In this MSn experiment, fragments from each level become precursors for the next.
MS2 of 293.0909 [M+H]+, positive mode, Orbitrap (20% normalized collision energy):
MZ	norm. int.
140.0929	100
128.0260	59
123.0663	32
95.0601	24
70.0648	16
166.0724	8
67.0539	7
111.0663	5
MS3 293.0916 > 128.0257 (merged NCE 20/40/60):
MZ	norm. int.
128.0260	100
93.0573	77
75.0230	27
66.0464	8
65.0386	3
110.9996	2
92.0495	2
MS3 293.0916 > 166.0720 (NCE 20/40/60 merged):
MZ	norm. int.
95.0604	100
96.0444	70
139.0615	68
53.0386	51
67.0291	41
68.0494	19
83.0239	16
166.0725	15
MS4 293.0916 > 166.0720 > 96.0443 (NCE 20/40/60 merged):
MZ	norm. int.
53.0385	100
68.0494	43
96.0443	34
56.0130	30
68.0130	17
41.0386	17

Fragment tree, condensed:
C12H14ClN6O+ -(C6H7N5O)-> C6H7ClN+
C12H14ClN6O+ -(C6H6ClN)-> C6H8N5O+ -(CH2N4)-> C5H6NO+
Chemical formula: C12H13ClN6O. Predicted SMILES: O=C(Nc1cccc(Cl)c1)NC1(c2nn[nH]n2)CCC1.
